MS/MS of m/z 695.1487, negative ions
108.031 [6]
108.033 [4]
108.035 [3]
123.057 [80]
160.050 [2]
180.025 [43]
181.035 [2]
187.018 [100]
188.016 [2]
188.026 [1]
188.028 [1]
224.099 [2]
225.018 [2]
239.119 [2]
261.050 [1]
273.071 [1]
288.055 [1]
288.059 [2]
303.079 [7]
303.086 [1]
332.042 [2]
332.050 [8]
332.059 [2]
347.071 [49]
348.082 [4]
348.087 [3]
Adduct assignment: [2M-H]-
Proposed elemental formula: C16H16N2O5S
Label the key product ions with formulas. 187.018 C6H7N2O3S-, 123.057 C6H7N2O-, 108.033 C5H4N2O-
Name: 7-[(6-methoxypyridin-3-yl)sulfamoyl]-2,3-dihydro-1H-indene-5-carboxylic acid
What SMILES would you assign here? COc1ccc(NS(=O)(=O)c2cc(C(=O)O)cc3c2CCC3)cn1
Which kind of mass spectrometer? Bruker timsTOF Pro 2
Which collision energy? 60 eV
CCS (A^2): 243.0
